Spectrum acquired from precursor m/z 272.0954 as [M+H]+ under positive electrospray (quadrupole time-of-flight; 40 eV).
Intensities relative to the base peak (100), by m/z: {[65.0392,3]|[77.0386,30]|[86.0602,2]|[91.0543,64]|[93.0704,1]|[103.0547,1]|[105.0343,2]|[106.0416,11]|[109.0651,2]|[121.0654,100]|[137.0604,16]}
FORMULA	C12H17NO4S
SMILES	Cc1ccc(S(=O)(=O)N2CCOCC2)c(OC)c1
NAME	4-(2-methoxy-4-methylbenzenesulfonyl)morpholine
